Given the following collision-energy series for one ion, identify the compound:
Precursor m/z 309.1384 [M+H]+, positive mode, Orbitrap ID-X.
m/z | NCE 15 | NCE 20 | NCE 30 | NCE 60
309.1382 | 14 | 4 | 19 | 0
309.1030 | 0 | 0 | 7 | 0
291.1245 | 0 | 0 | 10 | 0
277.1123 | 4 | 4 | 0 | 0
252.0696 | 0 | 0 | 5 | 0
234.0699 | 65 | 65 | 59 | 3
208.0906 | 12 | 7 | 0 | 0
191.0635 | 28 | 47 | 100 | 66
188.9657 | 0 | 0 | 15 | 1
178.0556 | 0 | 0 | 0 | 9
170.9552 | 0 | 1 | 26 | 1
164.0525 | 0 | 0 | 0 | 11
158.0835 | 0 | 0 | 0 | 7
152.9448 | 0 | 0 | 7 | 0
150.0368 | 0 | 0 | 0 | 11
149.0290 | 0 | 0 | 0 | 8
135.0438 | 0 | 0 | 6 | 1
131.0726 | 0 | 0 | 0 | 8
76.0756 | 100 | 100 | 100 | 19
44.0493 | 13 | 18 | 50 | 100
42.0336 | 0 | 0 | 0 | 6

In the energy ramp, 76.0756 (C3H10NO+) starts as the base peak and 44.0493 (C2H6N+) ends as it.
Question: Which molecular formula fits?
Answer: C14H20N4O2S
Question: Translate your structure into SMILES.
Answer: COCCNC(=O)NCCc1ccc(-c2cnn(C)c2)s1
